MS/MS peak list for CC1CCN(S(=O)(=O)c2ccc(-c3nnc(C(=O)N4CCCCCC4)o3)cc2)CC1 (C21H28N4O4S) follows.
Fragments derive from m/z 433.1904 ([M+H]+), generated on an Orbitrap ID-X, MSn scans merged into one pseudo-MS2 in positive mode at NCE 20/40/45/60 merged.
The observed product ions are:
peaks <- data.frame(Mz = c(41.039, 55.054, 56.049, 81.070, 82.065, 83.085, 98.096, 126.091, 433.191),
  h = c(5, 87, 5, 5, 8, 34, 37, 92, 100),
  label = c("C3H5+", "C4H7+", "C3H6N+", "C6H9+", "C5H8N+", "C6H11+", "C6H12N+", "C7H12NO+", "C21H29N4O4S+"))
